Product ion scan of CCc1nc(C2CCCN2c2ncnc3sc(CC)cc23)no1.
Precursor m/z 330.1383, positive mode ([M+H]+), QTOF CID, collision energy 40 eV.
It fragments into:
163.033	12	C8H7N2S+
178.055	6
180.060	20	C8H10N3S+
192.060	9	C9H10N3S+
205.055	17
205.069	7
217.065	8
232.091	100	C12H14N3S+
234.089	7
259.102	18
274.113	5	C13H16N5S+
330.139	32	C16H20N5OS+
